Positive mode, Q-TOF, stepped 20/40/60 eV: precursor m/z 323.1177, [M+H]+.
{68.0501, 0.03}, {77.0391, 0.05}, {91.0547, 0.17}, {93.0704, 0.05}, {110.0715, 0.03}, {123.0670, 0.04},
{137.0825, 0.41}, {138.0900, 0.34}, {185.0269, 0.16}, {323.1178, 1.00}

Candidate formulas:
C15H24Cl2O3 (+0.5 ppm), C14H18N4O3S (+1.4 ppm), C11H22ClF3N2OS (+3.3 ppm), C19H15FN2O2 (-4.1 ppm), C7H21ClFN6O3P (+5.9 ppm); 61 CHNOPSFCl formulas within 10 ppm
Anyone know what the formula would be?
C14H18N4O3S
Formula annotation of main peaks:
185.0269 C8H9O3S+, 137.0825 C6H9N4+, 93.0704 C7H9+, 91.0547 C7H7+, 77.0391 C6H5+
Any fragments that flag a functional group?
77.0391 = phenyl
Q: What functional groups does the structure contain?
methoxy, sulfonamide, benzene ring
Propose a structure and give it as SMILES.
COc1ccc(C)cc1S(=O)(=O)Nc1nc(C2CC2)nn1C
